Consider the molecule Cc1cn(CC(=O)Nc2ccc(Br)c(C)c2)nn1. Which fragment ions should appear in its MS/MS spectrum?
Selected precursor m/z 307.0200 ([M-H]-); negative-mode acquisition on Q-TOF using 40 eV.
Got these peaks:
78.9194 100 Br-
82.0411 17 C3H4N3-
94.0418 2 C4H4N3-
96.0572 6 C4H6N3-
145.0535 6
183.9766 16 C7H7BrN-
208.9724 3
209.9562 2 C8H5BrNO-
223.9716 3 C9H7BrNO-
238.9835 5
307.0198 2 C12H12BrN4O-
CCS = 165.6
